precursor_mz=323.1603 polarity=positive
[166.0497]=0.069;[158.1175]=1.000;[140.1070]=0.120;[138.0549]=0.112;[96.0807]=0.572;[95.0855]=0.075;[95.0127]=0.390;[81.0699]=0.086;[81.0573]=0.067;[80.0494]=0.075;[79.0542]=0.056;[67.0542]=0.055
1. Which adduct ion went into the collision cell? [M+H]+
2. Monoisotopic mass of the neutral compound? 322.1529
3. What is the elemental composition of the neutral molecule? C16H22N2O5
4. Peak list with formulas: 158.1175 C8H16NO2+, 140.1070 C8H14NO+, 138.0549 C7H8NO2+, 96.0807 C6H10N+, 95.0855 C7H11+, 95.0127 C5H3O2+, 81.0699 C6H9+, 80.0494 C5H6N+
5. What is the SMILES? CC(NC(=O)c1ccco1)C(=O)N1CCCC(CCC(=O)O)C1
6. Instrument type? Orbitrap ID-X, MSn scans merged into one pseudo-MS2
7. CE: stepped or merged NCE 15/20/40/60
